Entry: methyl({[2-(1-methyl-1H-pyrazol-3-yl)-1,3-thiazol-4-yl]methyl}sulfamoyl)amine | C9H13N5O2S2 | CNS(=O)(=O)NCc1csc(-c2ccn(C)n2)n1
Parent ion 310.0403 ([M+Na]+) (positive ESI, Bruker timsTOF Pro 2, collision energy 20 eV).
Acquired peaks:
mz:278.998 rel:999 assignment:C8H8N4NaO2S2+, mz:310.040 rel:354 assignment:C9H13N5NaO2S2+, mz:217.053 rel:168 assignment:C8H10N4NaS+, mz:215.036 rel:51 assignment:C8H8N4NaS+
Ion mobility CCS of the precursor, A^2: 161.2
